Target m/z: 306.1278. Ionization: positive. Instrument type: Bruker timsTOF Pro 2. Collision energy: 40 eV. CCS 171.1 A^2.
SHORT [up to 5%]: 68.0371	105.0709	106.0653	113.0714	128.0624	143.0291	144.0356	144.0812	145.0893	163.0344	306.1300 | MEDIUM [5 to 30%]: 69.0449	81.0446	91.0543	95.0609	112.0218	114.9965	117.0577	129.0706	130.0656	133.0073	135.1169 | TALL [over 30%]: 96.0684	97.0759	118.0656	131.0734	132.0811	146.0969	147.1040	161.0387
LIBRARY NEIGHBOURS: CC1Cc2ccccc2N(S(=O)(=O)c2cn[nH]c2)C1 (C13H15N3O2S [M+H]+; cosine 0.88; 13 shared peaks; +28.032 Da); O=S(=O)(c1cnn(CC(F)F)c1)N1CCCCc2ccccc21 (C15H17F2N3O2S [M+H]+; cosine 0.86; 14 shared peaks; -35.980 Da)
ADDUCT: [M+H]+
CANDIDATE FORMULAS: C13H13F2N7 (+1.6 ppm), C15H19N3O2S (+2.4 ppm), C9H22Cl2FN5O (+6.5 ppm), C8H19F3N5O2P (-7.6 ppm), C15H16FN3O3 (+9.7 ppm); 39 CHNOPSFCl formulas within 10 ppm
FORMULA: C15H19N3O2S
PRECURSOR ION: C15H20N3O2S+
FRAGMENTS: 146.0969 C10H12N+; 118.0656 C8H8N+; 96.0684 C5H8N2+
SMILES: CCn1cc(S(=O)(=O)N2CCCCc3ccccc32)cn1
